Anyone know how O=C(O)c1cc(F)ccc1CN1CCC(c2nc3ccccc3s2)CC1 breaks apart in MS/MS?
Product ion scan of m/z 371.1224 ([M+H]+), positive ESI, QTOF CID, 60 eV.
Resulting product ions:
strong (>30%): 97.0456 153.0351
medium (5-30%): 77.0395 82.0662 95.0299 109.0456 125.0405 136.0221 151.0197 173.0303 174.0376 176.0534 186.0378 202.0693
weak (<5%): 164.0515 187.0452
